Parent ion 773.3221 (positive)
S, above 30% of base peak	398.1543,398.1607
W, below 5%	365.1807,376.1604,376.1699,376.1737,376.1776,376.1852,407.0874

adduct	[2M+Na]+
formula	C18H24F3NO4
precursor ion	C36H48F6N2NaO8+
instrument	Bruker timsTOF Pro 2
collision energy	40 eV
ccs	261.9
